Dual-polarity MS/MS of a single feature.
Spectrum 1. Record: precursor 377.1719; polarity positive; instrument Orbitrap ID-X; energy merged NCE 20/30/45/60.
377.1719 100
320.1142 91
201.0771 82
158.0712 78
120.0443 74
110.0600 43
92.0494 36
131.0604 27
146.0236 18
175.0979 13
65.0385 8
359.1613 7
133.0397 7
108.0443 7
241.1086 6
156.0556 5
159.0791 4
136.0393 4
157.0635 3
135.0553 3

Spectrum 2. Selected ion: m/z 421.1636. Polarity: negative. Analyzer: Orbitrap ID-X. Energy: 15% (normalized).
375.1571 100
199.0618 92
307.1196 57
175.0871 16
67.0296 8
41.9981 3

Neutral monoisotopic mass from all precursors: 376.1646 from 377.1719 as [M+H]+, 376.1654 from 421.1636 as [M+HCOO]-.
FORMULA: C20H20N6O2
FRAGMENTS: from the [M+H]+ precursor, 320.1142 C17H14N5O2+; 201.0771 C10H9N4O+; 158.0712 C9H8N3+; 120.0443 C7H6NO+; 92.0494 C6H6N+
SMILES: O=C(NCc1cccnc1-n1ccnc1)Nc1cccc(C(=O)NC2CC2)c1
